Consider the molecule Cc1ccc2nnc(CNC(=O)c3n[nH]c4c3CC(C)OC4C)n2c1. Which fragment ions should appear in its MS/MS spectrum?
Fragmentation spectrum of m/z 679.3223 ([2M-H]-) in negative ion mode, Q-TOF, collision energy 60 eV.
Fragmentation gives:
above 30% of base peak: 187.0633; 295.1305; 339.1575. 5-30%: 107.0613; 132.0570; 151.0861. below 5%: 107.0678; 117.0429; 132.0541; 162.0662; 206.0930.
Ion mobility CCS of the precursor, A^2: 252.5
